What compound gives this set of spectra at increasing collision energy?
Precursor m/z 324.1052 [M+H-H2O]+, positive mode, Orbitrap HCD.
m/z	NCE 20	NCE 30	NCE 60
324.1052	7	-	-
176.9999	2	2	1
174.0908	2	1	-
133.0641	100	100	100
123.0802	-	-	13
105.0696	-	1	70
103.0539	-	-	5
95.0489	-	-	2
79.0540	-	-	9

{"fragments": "133.0641 C9H9O+, 105.0696 C8H9+", "formula": "C19H19NO3S", "smiles": "Cc1ccc(C(=O)NCC(O)c2cc(-c3ccco3)cs2)c(C)c1"}
